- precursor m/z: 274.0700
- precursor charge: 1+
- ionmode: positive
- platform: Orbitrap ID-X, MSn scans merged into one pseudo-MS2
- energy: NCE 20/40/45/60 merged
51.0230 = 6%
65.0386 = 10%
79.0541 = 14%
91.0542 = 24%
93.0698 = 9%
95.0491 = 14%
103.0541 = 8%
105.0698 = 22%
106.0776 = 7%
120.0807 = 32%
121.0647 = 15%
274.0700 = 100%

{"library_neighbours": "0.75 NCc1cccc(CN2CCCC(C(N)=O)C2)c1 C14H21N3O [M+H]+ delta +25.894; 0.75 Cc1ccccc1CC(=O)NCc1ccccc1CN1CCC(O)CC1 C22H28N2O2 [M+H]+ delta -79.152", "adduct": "[M+H]+", "neutral_mass": "273.0624", "candidate_formulas": "C8H12N5O4P (+0.1 ppm), C7H14ClF2N5S (+0.3 ppm), C15H12FNOS (+1.3 ppm), C7H16FN3O3S2 (+3.7 ppm), C10H7F4N5 (-3.8 ppm); 13 CHNOPSFCl formulas within 5 ppm", "formula": "C15H12FNOS", "smiles": "Cc1ccc(C)c(-n2sc3cc(F)ccc3c2=O)c1"}
